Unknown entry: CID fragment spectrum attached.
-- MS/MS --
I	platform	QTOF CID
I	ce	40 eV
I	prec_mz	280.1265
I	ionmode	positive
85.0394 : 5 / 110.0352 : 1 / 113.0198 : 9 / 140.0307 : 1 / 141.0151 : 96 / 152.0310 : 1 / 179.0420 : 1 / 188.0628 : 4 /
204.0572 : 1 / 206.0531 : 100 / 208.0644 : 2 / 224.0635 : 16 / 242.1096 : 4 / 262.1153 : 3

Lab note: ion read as [M+H]+, so M = 280.1265 - 1.0073 = 279.1192 Da.
20 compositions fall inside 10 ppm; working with C14H15F2N3O (+3.2 ppm; RDBE 8).
Proposed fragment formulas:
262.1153 C14H14F2N3+, loss of water (H2O)
224.0635 C10H8F2N3O+, loss of butene (C4H8)
206.0531 C10H6F2N3+, loss of C4H10O
141.0151 C7H3F2O+, loss of C7H13N3
113.0198 C6H3F2+, loss of C8H13N3O
Which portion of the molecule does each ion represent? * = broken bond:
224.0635 *n1ccnc1NC(=O)c1cc(F)ccc1F
141.0151 *C(=O)c1cc(F)ccc1F
113.0198 *c1cc(F)ccc1F
Spectrum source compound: CC(C)Cn1ccnc1NC(=O)c1cc(F)ccc1F, C14H15F2N3O.
